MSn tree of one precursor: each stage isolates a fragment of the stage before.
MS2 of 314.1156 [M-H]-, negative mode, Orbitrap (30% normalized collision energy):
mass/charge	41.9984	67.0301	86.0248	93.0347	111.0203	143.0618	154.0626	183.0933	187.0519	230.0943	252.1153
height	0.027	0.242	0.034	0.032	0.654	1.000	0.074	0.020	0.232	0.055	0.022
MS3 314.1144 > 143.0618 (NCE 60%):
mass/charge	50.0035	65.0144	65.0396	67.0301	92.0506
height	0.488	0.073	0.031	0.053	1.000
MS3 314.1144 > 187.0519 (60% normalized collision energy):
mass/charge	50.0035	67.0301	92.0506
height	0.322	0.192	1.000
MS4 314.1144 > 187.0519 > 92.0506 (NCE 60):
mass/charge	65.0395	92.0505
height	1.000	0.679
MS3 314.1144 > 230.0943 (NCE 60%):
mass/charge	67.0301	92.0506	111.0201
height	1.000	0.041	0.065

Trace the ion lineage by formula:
C16H16N3O4- -(C7H9NO4)-> C9H7N2-
C16H16N3O4- -(C4H4O2)-> C12H12N3O2-
Q: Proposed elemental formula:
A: C16H17N3O4
Q: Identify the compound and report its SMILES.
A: O=C(O)CC1CN(C(=O)c2cncn2-c2ccccc2)CCO1
